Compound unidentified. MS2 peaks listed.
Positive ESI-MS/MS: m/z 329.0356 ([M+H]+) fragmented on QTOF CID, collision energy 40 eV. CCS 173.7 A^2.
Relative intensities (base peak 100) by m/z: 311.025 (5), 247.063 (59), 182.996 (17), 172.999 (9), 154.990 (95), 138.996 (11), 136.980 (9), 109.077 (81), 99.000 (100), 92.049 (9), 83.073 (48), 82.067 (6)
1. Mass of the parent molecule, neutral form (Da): 328.0285
2. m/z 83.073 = C5H9N+
3. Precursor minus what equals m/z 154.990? C6H10N2O2S
4. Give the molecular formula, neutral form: C13H13ClN2O4S
5. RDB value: 8
6. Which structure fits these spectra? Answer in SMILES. N#CC1CCN(S(=O)(=O)c2ccc(C(=O)O)c(Cl)c2)CC1
